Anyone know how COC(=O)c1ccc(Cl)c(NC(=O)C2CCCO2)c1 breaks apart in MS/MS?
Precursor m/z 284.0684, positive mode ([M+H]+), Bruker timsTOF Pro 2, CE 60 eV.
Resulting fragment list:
71.049:999 C4H7O+
77.039:55 C6H5+
90.034:349 C6H4N+
107.013:173
118.029:46 C7H4NO+
123.994:116
125.004:50
126.011:117 C6H5ClN+
135.044:53 C8H7O2+
143.073:47 C10H9N+
152.972:45
153.981:95 C7H3ClO2+
154.006:125 C7H5ClNO+
163.039:52 C9H7O3+
169.007:46 C8H6ClO2+
Ion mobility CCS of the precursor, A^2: 163.0
